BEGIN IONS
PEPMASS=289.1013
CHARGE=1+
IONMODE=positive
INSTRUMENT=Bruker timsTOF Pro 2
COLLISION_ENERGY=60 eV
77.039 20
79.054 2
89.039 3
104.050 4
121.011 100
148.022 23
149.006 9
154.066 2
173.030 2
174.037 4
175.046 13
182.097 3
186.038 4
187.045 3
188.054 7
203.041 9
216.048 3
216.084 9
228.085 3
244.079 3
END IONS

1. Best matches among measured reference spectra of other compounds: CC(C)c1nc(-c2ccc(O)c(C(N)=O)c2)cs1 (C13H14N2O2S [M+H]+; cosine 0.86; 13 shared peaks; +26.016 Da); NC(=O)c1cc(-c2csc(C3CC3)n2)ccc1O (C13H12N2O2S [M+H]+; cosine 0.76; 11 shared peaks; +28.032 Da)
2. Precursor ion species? [M+H]+
3. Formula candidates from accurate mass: C15H16N2O2S (+2.7 ppm), C9H18F2N2O4S (-5.2 ppm), C12H14F2N2O4 (+6.5 ppm); 43 CHNOPSFCl formulas within 10 ppm
4. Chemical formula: C15H16N2O2S
5. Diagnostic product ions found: 77.039 = phenyl
6. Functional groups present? amide; phenol; benzene ring; thiazole
7. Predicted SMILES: NC(=O)c1cc(-c2csc(C3CCCC3)n2)ccc1O
